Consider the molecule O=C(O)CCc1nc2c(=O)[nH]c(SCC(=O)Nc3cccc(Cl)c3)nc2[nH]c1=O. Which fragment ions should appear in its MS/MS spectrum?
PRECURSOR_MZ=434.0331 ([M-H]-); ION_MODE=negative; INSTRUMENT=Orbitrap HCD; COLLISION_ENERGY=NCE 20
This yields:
mz = [40.0067,237.0445,281.0344,316.0602,360.0501,390.0431,434.0333]
abundance = [3,5,8,19,100,2,22]
